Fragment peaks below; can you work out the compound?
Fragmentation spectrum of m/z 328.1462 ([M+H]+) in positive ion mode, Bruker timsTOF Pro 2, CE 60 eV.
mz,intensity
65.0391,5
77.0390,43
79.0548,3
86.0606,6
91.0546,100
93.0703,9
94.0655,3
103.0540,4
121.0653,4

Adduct [M+H]+ -> M = 328.1462 - 1.0073 = 327.1389 Da
Taking C18H18FN3O2 from the 42 candidates at 10 ppm (+1.9 ppm error, RDBE 11).
Identify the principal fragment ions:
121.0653 C8H9O+, loss of C10H10FN3O
103.0540 C8H7+, loss of C10H12FN3O2
93.0703 C7H9+, loss of C11H10FN3O2
91.0546 C7H7+, loss of C11H12FN3O2; benzyl/tropylium
86.0606 C4H8NO+, loss of C14H11FN2O
77.0390 C6H5+, loss of C12H14FN3O2; phenyl
65.0391 C5H5+, loss of C13H14FN3O2
Fragment-to-structure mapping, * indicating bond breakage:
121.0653 *COc1cccc(C*)c1
93.0703 *Cc1cccc(*)c1
91.0546 *Cc1cccc(*)c1
86.0606 *CC(=O)N(C)C
Spectrum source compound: CN(C)C(=O)COc1cccc(CNc2cccc(F)c2C#N)c1, C18H18FN3O2.
